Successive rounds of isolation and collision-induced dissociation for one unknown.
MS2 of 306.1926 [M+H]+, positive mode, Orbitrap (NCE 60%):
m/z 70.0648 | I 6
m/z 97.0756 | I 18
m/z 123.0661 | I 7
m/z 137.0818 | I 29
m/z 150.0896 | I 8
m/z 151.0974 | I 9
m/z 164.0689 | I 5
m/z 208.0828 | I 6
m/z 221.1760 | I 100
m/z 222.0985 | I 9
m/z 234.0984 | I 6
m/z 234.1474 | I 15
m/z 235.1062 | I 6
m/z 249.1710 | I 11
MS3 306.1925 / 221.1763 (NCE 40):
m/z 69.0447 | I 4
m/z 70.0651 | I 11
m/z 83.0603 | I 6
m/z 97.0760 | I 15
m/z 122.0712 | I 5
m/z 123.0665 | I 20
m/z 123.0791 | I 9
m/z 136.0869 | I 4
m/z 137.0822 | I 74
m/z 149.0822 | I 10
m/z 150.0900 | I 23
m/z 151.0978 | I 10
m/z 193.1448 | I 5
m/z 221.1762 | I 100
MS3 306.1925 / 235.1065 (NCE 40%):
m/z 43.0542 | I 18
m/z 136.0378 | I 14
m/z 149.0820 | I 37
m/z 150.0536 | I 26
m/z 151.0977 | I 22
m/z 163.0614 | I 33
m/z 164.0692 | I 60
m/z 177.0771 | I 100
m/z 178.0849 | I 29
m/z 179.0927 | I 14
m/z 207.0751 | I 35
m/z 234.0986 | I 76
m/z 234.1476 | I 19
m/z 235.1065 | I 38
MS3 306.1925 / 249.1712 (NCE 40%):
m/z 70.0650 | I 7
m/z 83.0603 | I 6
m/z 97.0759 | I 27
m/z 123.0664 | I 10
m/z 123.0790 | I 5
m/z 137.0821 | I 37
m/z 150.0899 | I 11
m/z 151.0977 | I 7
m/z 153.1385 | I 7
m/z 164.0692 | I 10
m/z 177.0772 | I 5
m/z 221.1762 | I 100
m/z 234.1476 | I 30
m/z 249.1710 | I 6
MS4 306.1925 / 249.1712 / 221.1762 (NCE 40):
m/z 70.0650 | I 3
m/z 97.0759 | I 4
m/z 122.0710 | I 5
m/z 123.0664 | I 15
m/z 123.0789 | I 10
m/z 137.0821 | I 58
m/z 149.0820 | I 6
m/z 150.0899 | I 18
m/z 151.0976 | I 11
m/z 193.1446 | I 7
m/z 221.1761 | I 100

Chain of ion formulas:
C15H24N5O2+, minus C5H11 gives C10H13N5O2+
Which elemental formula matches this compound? C15H23N5O2
Enter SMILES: CCCCCN1CCCn2c1nc1c2c(=O)n(C)c(=O)n1C
